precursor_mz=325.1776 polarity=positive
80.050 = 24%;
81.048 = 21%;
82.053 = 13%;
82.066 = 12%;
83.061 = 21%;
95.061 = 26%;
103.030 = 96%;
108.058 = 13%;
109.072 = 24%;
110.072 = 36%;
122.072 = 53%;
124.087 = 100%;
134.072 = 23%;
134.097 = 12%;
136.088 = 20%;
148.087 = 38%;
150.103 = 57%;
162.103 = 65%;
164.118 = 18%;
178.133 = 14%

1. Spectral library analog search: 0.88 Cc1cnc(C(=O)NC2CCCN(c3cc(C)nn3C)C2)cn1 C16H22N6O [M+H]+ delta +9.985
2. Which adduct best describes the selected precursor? [M+H]+
3. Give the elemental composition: C17H20N6O
4. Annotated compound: 4-cyano-N-[1-(1,3-dimethyl-1H-pyrazol-5-yl)piperidin-3-yl]pyridine-2-carboxamide
5. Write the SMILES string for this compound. Cc1cc(N2CCCC(NC(=O)c3cc(C#N)ccn3)C2)n(C)n1
6. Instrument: Bruker timsTOF Pro 2
7. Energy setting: 60 eV
8. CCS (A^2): 183.7
